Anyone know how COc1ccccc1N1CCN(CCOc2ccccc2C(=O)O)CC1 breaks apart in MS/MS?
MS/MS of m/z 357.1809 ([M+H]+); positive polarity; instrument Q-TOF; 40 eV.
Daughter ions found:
m/z: 84.0816 | ab: 15
m/z: 106.0661 | ab: 2
m/z: 120.0453 | ab: 5
m/z: 134.0608 | ab: 11
m/z: 148.0758 | ab: 2
m/z: 150.0923 | ab: 13
m/z: 162.0921 | ab: 12
m/z: 175.0880 | ab: 14
m/z: 189.1033 | ab: 8
m/z: 190.1108 | ab: 100
m/z: 204.1268 | ab: 3
m/z: 219.1501 | ab: 6
CCS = 184.1
